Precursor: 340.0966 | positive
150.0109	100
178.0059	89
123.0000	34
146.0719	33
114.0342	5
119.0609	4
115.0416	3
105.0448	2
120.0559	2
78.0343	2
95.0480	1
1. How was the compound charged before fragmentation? [M+H]+
2. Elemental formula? C17H14ClN5O
3. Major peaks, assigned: 178.0059 C9H5ClNO+; 150.0109 C8H5ClN+; 146.0719 C8H8N3+; 119.0609 C7H7N2+; 114.0342 C8H4N+
4. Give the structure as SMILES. N#Cc1cccnc1NCCNC(=O)c1c[nH]c2cc(Cl)ccc12
5. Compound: 6-chloro-N-{2-[(3-cyanopyridin-2-yl)amino]ethyl}-1H-indole-3-carboxamide
6. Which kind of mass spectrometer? Bruker timsTOF Pro 2
7. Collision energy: 60 eV
8. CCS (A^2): 185.0
